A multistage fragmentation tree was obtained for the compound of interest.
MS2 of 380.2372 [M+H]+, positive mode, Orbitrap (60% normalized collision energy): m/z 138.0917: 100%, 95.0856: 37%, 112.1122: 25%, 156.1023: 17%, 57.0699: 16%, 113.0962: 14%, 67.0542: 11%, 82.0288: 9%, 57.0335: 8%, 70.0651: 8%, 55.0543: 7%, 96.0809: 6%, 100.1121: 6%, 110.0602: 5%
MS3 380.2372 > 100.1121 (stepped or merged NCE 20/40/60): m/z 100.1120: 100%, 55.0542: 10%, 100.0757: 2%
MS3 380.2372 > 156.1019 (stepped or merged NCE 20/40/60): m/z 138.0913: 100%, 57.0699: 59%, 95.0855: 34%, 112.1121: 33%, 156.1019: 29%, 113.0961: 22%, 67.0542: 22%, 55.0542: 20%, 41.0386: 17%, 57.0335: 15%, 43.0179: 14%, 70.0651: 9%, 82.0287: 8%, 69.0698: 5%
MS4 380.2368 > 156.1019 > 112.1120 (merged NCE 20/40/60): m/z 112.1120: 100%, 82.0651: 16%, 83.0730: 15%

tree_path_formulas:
C20H34N3O2S+ -(C14H20N2O2S)-> C6H14N+
C20H34N3O2S+ -(C12H20N2S)-> C8H14NO2+ -(CO2)-> C7H14N+
What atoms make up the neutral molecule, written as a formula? C20H33N3O2S
Tentative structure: CC1CCN(C(CNC(=O)N2CCC(O)C(C)(C)C2)c2cccs2)CC1
